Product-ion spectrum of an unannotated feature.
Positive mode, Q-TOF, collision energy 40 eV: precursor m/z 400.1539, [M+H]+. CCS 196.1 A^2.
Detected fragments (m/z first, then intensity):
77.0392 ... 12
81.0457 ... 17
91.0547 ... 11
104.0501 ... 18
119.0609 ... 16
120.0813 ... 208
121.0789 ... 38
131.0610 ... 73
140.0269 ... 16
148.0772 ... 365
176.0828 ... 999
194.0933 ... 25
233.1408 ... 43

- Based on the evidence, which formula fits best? C20H22ClN5O2
- Canonical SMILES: CN(C(=O)c1ccc(N2CCCC2)nn1)C1CCN(c2ccccc2Cl)C1=O
